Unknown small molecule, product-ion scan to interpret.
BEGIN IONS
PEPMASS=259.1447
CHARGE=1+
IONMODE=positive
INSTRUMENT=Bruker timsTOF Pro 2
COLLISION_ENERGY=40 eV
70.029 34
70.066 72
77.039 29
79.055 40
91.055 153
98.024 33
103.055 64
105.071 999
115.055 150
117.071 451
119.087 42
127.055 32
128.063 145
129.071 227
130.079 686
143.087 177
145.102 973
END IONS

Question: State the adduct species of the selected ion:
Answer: [M+H-NH3]+
Question: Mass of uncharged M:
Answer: 275.1634
Question: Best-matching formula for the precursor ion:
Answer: C15H19N2O2+
Question: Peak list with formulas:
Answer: 145.102 C11H13+; 130.079 C10H10+; 129.071 C10H9+; 117.071 C9H9+; 105.071 C8H9+
Question: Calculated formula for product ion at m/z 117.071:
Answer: C9H9+
Question: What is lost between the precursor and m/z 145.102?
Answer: C4H6N2O2
Question: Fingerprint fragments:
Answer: 91.055 = benzyl/tropylium; 70.066 = pyrrolinium (proline/pyrrolidine immonium)
Question: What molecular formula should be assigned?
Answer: C15H21N3O2
Question: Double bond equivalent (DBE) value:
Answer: 7
Question: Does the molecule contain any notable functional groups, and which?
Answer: amide, urea, benzene ring, pyrrolidine
Question: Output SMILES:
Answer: Cc1cccc(C2CCCN2C(=O)CCNC(N)=O)c1
